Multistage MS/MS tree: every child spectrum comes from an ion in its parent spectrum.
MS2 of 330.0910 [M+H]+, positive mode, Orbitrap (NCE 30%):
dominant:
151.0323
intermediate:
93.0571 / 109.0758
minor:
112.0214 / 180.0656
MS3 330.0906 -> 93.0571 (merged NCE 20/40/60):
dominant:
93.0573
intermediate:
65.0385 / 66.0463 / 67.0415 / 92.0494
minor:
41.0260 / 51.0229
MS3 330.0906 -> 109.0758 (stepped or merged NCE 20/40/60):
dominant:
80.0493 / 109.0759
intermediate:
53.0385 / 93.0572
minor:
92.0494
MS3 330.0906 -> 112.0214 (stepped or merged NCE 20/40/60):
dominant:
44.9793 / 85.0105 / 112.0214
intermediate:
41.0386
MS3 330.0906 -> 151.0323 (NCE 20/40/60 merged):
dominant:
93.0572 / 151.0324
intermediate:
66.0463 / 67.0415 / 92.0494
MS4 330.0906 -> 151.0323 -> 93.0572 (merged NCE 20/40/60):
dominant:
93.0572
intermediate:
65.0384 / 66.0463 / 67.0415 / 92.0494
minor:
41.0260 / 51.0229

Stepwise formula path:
C16H16N3O3S+ -(C10H9N2O3S)-> C6H7N+
C16H16N3O3S+ -(C10H7NO3S)-> C6H9N2+
C16H16N3O3S+ -(C9H9NO3)-> C7H7N2S+ -(CNS)-> C6H7N+
{"formula": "C16H15N3O3S", "smiles": "C(=O)(NC(=S)NCc1cccnc1)c1cccc(C(=O)OC)c1", "name": "methyl 3-{[(pyridin-3-ylmethyl)carbamothioyl]carbamoyl}benzoate"}
